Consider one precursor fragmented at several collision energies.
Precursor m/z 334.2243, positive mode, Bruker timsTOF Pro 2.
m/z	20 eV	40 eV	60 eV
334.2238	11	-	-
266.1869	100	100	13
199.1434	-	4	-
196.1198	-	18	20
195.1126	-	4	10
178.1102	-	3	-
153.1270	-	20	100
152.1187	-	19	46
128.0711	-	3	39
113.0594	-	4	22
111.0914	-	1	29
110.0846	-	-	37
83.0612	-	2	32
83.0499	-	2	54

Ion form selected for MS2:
[M+H]+
Empirical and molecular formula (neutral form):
C17H27N5O2
Proposed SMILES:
C1CN(C2CCNC2)CCN1C(=O)C1OCCC1Cn1ccnc1
